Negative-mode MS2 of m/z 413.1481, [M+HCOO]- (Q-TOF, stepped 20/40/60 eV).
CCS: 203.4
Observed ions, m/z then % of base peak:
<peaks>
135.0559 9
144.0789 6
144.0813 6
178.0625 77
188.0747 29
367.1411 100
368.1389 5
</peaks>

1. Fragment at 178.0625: C8H8N3O2-
2. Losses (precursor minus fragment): CH2O2 (formic acid from the adduct) to 367.1411
3. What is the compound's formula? C19H20N4O4
4. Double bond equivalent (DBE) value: 12
5. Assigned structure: Cc1cc(C)cc(C(=O)NCC(=O)Nc2cc(C(N)=O)cc(C(N)=O)c2)c1
